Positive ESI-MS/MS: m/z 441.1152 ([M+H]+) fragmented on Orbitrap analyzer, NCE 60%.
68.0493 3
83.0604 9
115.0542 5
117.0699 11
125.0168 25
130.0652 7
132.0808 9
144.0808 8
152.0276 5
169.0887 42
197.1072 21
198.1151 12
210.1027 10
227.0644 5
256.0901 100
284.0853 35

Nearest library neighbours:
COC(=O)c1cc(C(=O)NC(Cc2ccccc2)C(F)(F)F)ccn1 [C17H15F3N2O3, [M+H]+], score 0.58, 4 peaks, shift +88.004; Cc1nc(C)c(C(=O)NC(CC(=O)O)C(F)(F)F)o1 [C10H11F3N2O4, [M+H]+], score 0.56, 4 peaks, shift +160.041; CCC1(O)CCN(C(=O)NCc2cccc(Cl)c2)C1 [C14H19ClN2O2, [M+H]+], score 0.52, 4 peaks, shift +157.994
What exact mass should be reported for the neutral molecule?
440.1074
Proposed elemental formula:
C22H21ClN4O2S
2D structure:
COc1ccc(Cl)cc1NC(=O)CSc1nccc(N2CCc3ccccc3C2)n1
